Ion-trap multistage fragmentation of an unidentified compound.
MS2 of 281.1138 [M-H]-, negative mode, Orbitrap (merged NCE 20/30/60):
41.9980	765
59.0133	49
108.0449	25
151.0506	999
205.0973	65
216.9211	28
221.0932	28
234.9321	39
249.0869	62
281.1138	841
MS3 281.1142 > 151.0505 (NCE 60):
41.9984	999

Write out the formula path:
C13H17N2O5- -(C6H10O3)-> C7H7N2O2-
Anyone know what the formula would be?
C13H18N2O5
Propose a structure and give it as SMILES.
COCC(C)(CC(=O)O)NC(=O)c1ccc(=O)n(C)c1
